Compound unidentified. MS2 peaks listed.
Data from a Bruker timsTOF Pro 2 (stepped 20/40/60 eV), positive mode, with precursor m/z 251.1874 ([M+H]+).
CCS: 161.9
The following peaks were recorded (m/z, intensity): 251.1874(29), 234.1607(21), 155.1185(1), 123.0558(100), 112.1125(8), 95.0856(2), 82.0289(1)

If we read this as [M+H]+, the neutral should be 251.1874 - 1.0073 = 250.1801 Da.
Candidate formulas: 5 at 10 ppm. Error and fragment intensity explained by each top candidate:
C10H23FN4O2 -1.5 ppm, 6%
C13H22N4O +3.0 ppm, 100%
C11H27N2O2P -3.6 ppm, 6%
C12H26O5 +8.4 ppm, 0%
Fragments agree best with C13H22N4O, which has 5 rings plus double bonds and a +3.0 ppm error.
Candidate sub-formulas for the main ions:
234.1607 C13H20N3O+, loss of ammonia (H3N)
123.0558 C6H7N2O+, loss of C7H16N2
112.1125 C7H14N+, loss of C6H9N3O
All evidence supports C13H22N4O with the connectivity Cc1c(C(=O)N2CCCC(C)C2CN)cnn1C.
